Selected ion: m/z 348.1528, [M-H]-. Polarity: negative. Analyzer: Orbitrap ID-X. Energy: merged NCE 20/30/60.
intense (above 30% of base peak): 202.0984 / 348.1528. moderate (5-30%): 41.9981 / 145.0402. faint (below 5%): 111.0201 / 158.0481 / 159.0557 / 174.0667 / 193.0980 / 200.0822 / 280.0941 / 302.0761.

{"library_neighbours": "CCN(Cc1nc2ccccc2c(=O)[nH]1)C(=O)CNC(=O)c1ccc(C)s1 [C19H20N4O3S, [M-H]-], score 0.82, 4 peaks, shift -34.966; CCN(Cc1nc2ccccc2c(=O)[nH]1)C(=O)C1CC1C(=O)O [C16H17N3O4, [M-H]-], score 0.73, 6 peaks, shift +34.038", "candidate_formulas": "C18H21F2N3O2 (-0.3 ppm), C15H25ClF5N (+1.5 ppm), C14H28N3O3PS (+3.4 ppm); 24 CHNOPSFCl formulas within 5 ppm", "formula": "C18H21F2N3O2", "fragments": "202.0984 C11H12N3O-; 174.0667 C9H8N3O-; 145.0402 C8H5N2O-; 41.9981 CNO-", "smiles": "CCN(Cc1nc2ccccc2c(=O)[nH]1)C(=O)C1CCC(F)(F)CC1"}
